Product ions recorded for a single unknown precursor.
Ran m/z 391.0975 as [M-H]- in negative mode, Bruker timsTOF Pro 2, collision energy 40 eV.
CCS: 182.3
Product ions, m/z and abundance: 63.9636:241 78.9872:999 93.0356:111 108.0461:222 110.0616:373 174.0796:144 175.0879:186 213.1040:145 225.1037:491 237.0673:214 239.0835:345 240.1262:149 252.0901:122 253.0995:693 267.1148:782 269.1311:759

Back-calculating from [M-H]-, 391.0975 + 1.0073 yields a neutral mass of 392.1048 Da.
Elemental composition C18H20N2O6S (+1.5 ppm, RDBE 10), picked from 178 formulas within 10 ppm.
Subformula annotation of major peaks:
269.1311 C16H17N2O2-, loss of C2H2O4S
267.1148 C16H15N2O2-, loss of C2H4O4S
253.0995 C15H13N2O2-, loss of C3H6O4S
239.0835 C14H11N2O2-, loss of C4H8O4S
110.0616 C6H8NO-, loss of C12H11NO5S
78.9872 CH3O2S-, loss of C17H16N2O4
63.9636 O2S-, loss of C18H19N2O4
The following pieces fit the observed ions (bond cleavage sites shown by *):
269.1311 *c1cc(CNC(=O)c2ccc3c(c2)CC(C)N3*)oc1C
267.1148 *c1cc(CNC(=O)c2ccc3c(c2)CC(C)N3*)oc1C
110.0616 *NCc1cc(*)c(C)o1
78.9872 *S(C)(=O)=O
Solution: 5-{[(1-methanesulfonyl-2-methyl-2,3-dihydro-1H-indol-5-yl)formamido]methyl}-2-methylfuran-3-carboxylic acid (C18H20N2O6S), SMILES Cc1oc(CNC(=O)c2ccc3c(c2)CC(C)N3S(C)(=O)=O)cc1C(=O)O.
